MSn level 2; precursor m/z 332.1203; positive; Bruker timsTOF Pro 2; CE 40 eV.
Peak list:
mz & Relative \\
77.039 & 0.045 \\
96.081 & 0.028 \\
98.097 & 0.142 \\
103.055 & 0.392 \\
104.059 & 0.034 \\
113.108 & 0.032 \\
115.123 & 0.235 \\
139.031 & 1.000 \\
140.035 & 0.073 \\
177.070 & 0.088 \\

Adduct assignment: [M+H]+. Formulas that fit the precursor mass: C14H22ClN3O2S (+2.7 ppm), C10H12F3N9O (+4.0 ppm), C10H20F3N5S2 (+5.4 ppm), C11H20ClF2N3O4 (+6.0 ppm), C10H20F2N3O5P (+6.5 ppm); 60 CHNOPSFCl formulas within 10 ppm. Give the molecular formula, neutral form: C14H22ClN3O2S. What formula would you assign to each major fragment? 139.031 C8H8Cl+; 115.123 C6H15N2+; 103.055 C8H7+; 98.097 C6H12N+; 77.039 C6H5+. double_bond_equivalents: 5. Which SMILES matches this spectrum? CC(c1ccccc1Cl)N1CCCC(CNS(N)(=O)=O)C1. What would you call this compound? N-({1-[1-(2-chlorophenyl)ethyl]piperidin-3-yl}methyl)aminosulfonamide.
